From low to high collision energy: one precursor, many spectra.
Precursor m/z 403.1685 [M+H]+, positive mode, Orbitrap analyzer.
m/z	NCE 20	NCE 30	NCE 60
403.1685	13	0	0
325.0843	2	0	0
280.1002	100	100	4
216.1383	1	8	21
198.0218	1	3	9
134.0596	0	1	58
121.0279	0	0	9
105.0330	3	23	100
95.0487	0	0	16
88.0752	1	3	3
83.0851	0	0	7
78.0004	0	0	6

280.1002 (C14H18NO3S+) rules the low-energy spectrum, and 105.0330 (C7H5O+) rules the high-energy one.
- For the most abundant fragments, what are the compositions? 280.1002 C14H18NO3S+; 134.0596 C8H8NO+; 105.0330 C7H5O+; 95.0487 C6H7O+
- Composition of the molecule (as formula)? C21H26N2O4S
- Proposed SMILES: COc1ccccc1NC(=O)c1ccc(S(=O)(=O)N(C)C2CCCCC2)cc1
